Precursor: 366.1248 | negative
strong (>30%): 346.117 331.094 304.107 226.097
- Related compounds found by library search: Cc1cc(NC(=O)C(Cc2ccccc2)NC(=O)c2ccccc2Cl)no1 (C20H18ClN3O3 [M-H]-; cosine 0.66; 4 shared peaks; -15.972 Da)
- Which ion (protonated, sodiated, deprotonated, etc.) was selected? [M-H]-
- Assigned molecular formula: C20H18FN3O3
- Note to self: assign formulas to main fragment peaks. 346.117 C20H16N3O3-; 331.094 C19H13N3O3-; 304.107 C18H14N3O2-; 226.097 C13H12N3O-
- From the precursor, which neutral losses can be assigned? FH (hydrogen fluoride) to 346.117
- Translate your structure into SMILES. Cc1cc(NC(=O)C(Cc2ccccc2)NC(=O)c2ccccc2F)no1
- Instrument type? Orbitrap ID-X
- Which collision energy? 15% (normalized)
